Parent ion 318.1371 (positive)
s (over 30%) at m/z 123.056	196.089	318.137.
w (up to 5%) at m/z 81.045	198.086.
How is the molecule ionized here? [M+H]+. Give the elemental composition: C17H20ClN3O. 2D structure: O=C(CCc1c[nH]cn1)N1CCCC1Cc1ccccc1Cl. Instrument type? Bruker timsTOF Pro 2. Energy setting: 20 eV. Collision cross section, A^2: 172.8.
